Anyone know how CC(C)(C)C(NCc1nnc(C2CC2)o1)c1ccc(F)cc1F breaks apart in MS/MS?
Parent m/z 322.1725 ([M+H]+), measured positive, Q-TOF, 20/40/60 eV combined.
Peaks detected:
+++ (over 30%):
127.036 [C7H5F2+]	140.083 [C6H10N3O+]	141.052 [C8H7F2+]
++ (5 to 30%):
101.039	111.056 [C5H7N2O+]	121.046	183.099 [C11H13F2+]
+ (up to 5%):
101.020	212.125 [C12H16F2N+]
CCS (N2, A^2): 178.2
